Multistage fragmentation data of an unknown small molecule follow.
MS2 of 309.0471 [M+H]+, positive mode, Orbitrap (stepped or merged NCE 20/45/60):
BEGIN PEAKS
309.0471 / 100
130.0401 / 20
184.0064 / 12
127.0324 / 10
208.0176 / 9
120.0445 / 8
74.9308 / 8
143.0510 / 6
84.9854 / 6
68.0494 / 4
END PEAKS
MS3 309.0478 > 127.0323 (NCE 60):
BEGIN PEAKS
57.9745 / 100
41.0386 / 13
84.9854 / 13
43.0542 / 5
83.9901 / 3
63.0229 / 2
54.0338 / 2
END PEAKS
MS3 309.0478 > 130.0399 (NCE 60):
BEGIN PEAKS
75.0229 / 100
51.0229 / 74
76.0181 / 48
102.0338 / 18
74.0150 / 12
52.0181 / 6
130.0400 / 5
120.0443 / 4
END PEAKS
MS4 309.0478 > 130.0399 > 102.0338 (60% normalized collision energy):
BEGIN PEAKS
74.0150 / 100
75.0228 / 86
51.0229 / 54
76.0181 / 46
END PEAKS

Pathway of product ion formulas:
C12H13N4O2S2+ -(C7H6N2O2S)-> C5H7N2S+
{"formula": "C12H12N4O2S2", "smiles": "CCCc1nnc(NC2=NS(=O)(=O)c3ccccc32)s1"}
